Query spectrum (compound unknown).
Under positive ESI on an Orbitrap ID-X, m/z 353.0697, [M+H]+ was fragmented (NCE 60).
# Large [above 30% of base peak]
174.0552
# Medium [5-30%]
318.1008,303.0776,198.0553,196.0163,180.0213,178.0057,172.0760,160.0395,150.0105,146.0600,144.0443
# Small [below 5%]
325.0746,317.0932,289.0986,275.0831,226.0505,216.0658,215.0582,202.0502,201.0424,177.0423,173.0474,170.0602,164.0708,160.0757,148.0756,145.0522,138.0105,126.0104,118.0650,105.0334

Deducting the [M+H]+ adduct from the precursor gives 353.0697 - 1.0073 = 352.0624 Da.
With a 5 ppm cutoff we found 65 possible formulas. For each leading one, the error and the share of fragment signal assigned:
C16H14ClFN2O4 -0.5 ppm, 100%
C12H13ClN8OS +0.8 ppm, 100%
C19H13ClN2O3 +2.7 ppm, 100%
Candidate C19H13ClN2O3 preferred (+2.7 ppm, RDBE 14); candidates such as C16H14ClFN2O4 achieve the same coverage only with more heteroatom kinds.
Assigned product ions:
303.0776 C18H11N2O3+, loss of CH3Cl
198.0553 C12H8NO2+, loss of C7H6ClNO
180.0213 C9H7ClNO+, loss of C10H7NO2
178.0057 C9H5ClNO+, loss of C10H9NO2
174.0552 C10H8NO2+, loss of C9H6ClNO
160.0395 C9H6NO2+, loss of C10H8ClNO
150.0105 C8H5ClN+, loss of C11H9NO3
146.0600 C9H8NO+, loss of C10H6ClNO2
144.0443 C9H6NO+, loss of C10H8ClNO2
The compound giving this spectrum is Antifungal agent 1, C19H13ClN2O3, SMILES Cn1c2c(c3cc(O)ccc31)C(=O)C(Nc1ccc(Cl)cc1)=CC2=O.
Isomers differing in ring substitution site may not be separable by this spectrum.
